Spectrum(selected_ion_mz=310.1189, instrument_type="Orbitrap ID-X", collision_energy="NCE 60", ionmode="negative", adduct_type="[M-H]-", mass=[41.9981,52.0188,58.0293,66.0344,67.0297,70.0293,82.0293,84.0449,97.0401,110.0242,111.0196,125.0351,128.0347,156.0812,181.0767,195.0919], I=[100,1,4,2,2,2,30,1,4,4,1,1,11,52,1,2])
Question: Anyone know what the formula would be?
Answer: C17H17N3O3
Question: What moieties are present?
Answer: amide, imide, benzene ring, pyridine
Question: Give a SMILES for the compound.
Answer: Cc1ccc2nc(C)cc(C(=O)NC3CCC(=O)NC3=O)c2c1
